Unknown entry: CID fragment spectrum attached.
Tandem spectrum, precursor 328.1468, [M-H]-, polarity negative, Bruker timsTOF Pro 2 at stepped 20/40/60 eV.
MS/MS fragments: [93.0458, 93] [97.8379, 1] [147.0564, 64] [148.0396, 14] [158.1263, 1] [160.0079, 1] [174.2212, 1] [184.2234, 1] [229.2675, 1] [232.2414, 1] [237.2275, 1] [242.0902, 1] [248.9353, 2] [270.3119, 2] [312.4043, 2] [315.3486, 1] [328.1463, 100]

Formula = C18H20FN3O2
Groups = amide, benzene ring, pyridine, aryl fluoride
Smiles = CC(C)(C(=O)NCCC(=O)Nc1ccncc1)c1ccc(F)cc1
